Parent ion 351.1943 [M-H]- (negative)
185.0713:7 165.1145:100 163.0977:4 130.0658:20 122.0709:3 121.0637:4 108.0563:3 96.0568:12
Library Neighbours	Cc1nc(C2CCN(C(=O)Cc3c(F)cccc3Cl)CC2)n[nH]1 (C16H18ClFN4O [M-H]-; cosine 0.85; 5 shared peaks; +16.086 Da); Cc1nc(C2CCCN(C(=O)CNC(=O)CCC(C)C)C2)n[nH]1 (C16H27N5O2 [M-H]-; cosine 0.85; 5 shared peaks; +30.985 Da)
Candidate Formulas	C17H33ClO5 (-0.2 ppm), C16H33FN2OS2 (-0.7 ppm), C19H24N6O (+1.2 ppm), C12H29N6O4P (+7.9 ppm); 38 CHNOPSFCl formulas within 10 ppm
Formula	C19H24N6O
Groups	urea, benzene ring, indole, piperazine, pyrazole
Smiles	c1cccc2[nH]c(CCNC(=O)N3CCN(c4cc(C)[nH]n4)CC3)cc12
Instrument	Bruker timsTOF Pro 2
Collision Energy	40 eV
Ccs	183.9
